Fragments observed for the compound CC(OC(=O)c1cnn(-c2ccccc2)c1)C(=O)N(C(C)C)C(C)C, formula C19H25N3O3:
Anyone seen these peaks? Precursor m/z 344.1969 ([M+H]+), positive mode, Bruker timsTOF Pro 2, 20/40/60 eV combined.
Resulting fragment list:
77.0386 4 C6H5+
100.1123 3 C6H14N+
116.0497 8
143.0608 2 C9H7N2+
144.0448 3
171.0560 100 C10H7N2O+
243.0772 7 C13H11N2O3+
